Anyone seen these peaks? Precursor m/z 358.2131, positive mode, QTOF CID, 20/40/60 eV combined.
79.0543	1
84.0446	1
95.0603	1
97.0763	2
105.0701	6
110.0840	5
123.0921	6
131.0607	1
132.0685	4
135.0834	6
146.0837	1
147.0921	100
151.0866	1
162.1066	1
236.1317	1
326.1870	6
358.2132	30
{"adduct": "[M+H]+", "formula": "C20H27N3O3", "fragments": "326.1870 C19H24N3O2+, 147.0921 C9H11N2+, 132.0685 C8H8N2+, 123.0921 C7H11N2+, 110.0840 C6H10N2+, 105.0701 C8H9+", "smiles": "COC1CC(c2nc(C)c(C)[nH]2)N(C(=O)COc2cc(C)ccc2C)C1"}
